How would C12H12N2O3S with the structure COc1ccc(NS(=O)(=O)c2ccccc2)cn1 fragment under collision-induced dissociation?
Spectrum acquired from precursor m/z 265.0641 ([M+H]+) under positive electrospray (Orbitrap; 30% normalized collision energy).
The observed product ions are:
strong (>30%): 124.063 [C6H8N2O+]
medium (5-30%): 109.039 [C5H5N2O+] 123.055 [C6H7N2O+] 265.064 [C12H13N2O3S+]
